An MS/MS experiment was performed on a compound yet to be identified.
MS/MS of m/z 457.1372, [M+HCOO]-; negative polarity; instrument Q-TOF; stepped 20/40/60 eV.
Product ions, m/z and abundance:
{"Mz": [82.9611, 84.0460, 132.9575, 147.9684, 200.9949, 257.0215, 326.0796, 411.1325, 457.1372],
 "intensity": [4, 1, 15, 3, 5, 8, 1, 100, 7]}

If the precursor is [M+HCOO]-, then M = 457.1372 - 44.9982 = 412.1390 Da.
Mass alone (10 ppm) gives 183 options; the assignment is C15H23F3N4O4S, error -0.5 ppm, RDBE 5.
Main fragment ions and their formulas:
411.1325 C15H22F3N4O4S-, loss of formic acid from the adduct (CH2O2)
200.9949 C4H4F3N2O2S-, loss of C12H20N2O4
132.9575 CF3O2S-, loss of C15H24N4O4
Substructures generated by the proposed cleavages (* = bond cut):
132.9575 *S(=O)(=O)C(F)(F)F
Answer: C15H23F3N4O4S, O=C(NC1CCN(S(=O)(=O)C(F)(F)F)CC1)N1CCC(N2CCCC2=O)C1
